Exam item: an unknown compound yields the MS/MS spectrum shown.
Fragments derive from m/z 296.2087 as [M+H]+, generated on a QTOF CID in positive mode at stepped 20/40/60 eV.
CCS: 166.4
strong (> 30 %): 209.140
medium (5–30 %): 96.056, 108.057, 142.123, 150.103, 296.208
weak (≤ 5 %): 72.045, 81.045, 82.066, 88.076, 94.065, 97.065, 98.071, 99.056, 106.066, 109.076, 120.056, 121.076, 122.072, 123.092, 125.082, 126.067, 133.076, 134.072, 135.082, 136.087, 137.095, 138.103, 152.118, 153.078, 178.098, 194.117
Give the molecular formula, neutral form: C14H25N5O2
Canonical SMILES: CNC(=O)Cn1cc(NCC(C)(C)N2CCOCC2)cn1
Identity: N-methyl-2-(4-{[2-methyl-2-(morpholin-4-yl)propyl]amino}-1H-pyrazol-1-yl)acetamide
